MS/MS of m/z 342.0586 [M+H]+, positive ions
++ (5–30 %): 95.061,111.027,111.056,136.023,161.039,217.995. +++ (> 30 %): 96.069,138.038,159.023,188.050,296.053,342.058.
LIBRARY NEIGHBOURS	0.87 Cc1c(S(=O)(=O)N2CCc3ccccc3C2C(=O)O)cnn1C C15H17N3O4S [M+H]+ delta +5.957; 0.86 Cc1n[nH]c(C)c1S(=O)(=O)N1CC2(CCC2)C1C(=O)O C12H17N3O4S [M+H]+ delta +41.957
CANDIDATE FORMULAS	C13H15N3O4S2 (+2.7 ppm), C12H10F2N5O3P (+7.0 ppm), C13H9F6NO3 (+7.8 ppm), C10H11N7O5S (-8.5 ppm); 107 CHNOPSFCl formulas within 10 ppm
FORMULA	C13H15N3O4S2
FRAGMENTS	296.053 C12H14N3O2S2+, 188.050 C6H10N3O2S+, 138.038 C7H8NS+, 96.069 C5H8N2+, 95.061 C5H7N2+
RDBE	8
NAME	5-[(1,5-dimethyl-1H-pyrazol-4-yl)sulfonyl]-4H,5H,6H,7H-thieno[3,2-c]pyridine-4-carboxylic acid
SMILES	C1Cc2sccc2C(C(=O)O)N1S(=O)(=O)c1cnn(C)c1C
INSTRUMENT	Bruker timsTOF Pro 2
COLLISION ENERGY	stepped 20/40/60 eV
CCS	175.4
